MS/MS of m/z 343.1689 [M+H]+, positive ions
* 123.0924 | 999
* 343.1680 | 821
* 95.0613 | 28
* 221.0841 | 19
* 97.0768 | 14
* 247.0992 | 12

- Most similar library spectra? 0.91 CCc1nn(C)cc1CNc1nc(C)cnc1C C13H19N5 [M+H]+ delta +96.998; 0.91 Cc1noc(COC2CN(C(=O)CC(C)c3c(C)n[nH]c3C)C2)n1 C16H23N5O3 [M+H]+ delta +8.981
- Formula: C17H19FN6O
- The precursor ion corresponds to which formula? C17H20FN6O+
- Enter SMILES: CC(NC(=O)c1nc(C)n(-c2ccc(F)cc2)n1)c1nccn1CC
- Identified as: N-[1-(1-ethyl-1H-imidazol-2-yl)ethyl]-1-(4-fluorophenyl)-5-methyl-1H-1,2,4-triazole-3-carboxamide
- MS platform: Bruker timsTOF Pro 2
- Collision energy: 20 eV
- Collision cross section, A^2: 188.0
